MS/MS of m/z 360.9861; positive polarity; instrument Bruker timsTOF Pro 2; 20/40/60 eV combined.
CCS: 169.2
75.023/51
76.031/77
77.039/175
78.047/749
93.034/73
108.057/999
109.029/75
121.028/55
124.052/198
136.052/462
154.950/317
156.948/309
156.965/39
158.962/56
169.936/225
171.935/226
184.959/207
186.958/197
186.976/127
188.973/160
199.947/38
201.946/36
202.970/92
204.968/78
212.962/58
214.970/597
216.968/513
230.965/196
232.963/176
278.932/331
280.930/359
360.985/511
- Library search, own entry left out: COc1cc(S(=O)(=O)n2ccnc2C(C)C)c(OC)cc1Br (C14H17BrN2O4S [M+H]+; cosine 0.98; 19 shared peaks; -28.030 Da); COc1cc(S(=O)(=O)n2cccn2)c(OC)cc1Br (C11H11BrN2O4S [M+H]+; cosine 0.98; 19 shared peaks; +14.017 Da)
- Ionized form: [M+H]+
- Predicted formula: C12H13BrN2O4S
- Anyone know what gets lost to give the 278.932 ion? C4H6N2
- Propose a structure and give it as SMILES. COc1cc(S(=O)(=O)n2ccnc2C)c(OC)cc1Br
